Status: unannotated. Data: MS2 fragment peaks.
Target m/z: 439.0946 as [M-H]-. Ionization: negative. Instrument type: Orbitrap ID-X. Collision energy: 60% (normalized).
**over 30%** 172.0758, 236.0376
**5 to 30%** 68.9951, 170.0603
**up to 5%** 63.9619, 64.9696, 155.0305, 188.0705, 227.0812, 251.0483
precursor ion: C20H18F3N2O4S-
fragments: 236.0376 C11H10NO3S-; 68.9951 CF3-; 63.9619 O2S-
formula: C20H19F3N2O4S
groups: lactam; alcohol; sulfonamide; benzene ring; trifluoromethyl
smiles: O=C1CCc2cc(S(=O)(=O)NCC(O)(c3ccccc3)C(F)(F)F)cc3c2N1CC3
